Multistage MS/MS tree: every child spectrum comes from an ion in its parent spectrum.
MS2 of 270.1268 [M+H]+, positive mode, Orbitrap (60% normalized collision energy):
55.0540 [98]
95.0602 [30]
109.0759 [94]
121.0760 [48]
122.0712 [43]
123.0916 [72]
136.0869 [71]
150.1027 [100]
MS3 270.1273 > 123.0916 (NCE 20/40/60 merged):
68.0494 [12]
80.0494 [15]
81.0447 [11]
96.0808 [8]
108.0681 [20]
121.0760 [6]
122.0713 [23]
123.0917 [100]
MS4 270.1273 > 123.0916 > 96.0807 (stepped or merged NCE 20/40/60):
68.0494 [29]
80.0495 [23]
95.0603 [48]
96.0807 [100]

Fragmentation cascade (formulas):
C12H20N3O2S+ -(C5H9NO2S)-> C7H11N2+ -(CHN)-> C6H10N+
FORMULA: C12H19N3O2S
NAME: 5-(but-3-ene-1-sulfonyl)-1-methyl-1H,4H,5H,6H,7H,8H-pyrazolo[4,3-c]azepine
SMILES: C=CCCS(=O)(=O)N1CCCc2c(cnn2C)C1
